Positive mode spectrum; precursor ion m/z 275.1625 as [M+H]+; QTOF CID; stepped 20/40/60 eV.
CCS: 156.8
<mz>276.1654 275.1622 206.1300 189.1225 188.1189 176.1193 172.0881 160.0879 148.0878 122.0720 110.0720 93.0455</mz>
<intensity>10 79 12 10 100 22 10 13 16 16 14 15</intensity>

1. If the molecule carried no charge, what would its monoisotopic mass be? 274.1542
2. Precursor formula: C13H19N6O+
3. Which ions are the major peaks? 206.1300 C11H16N3O+, 188.1189 C11H14N3+, 176.1193 C10H14N3+, 160.0879 C9H10N3+, 148.0878 C8H10N3+, 122.0720 C6H8N3+, 110.0720 C5H8N3+, 93.0455 C5H5N2+
4. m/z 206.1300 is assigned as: C11H16N3O+
5. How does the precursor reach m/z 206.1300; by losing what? C2H3N3
6. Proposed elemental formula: C13H18N6O
7. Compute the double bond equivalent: 8
8. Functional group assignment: alcohol; aniline nitrogen; piperidine; pyrimidine
9. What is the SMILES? Cc1ccnc(N2CCCC(O)(Cn3ccnn3)C2)n1
